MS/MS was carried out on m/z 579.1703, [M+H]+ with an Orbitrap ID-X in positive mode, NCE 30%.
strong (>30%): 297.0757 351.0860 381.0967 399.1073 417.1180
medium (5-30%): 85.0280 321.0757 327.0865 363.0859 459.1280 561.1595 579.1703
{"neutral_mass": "578.1636", "precursor_ion": "C27H31O14+", "fragments": "459.1280 C23H23O10+; 417.1180 C21H21O9+; 399.1073 C21H19O8+; 381.0967 C21H17O7+; 351.0860 C20H15O6+; 321.0757 C19H13O5+; 297.0757 C17H13O5+; 85.0280 C4H5O2+", "neutral_losses": "C6H10O5 (an anhydrohexose) to 417.1180; C6H12O6 (a hexose) to 399.1073", "formula": "C27H30O14", "rdbe": "13", "class": "Phenylpropanoids and polyketides > Isoflavonoids", "groups": "phenol, alcohol, glycoside, benzene ring", "smiles": "C1(Oc2ccc(-c3coc4c(C5OC(CO)C(O)C(O)C5O)c(O)ccc4c3=O)cc2)OC(CO)C(O)C(O)C1O"}
